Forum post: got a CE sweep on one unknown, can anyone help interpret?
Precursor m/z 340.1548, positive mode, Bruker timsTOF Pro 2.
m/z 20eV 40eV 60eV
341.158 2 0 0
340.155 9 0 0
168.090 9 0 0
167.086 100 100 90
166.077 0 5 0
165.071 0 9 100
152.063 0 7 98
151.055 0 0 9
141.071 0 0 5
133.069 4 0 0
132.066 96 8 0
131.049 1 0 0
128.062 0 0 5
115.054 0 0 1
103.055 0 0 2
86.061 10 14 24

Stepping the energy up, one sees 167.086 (C13H11+) lose its lead to 165.071 (C13H9+).
Question: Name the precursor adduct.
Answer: [M+H]+
Question: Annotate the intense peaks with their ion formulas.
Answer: 167.086 C13H11+, 165.071 C13H9+, 132.066 C5H10NO3+, 86.061 C4H8NO+
Question: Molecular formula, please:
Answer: C20H21NO4
Question: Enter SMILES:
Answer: O=C(O)C1COCCN1C(=O)CC(c1ccccc1)c1ccccc1
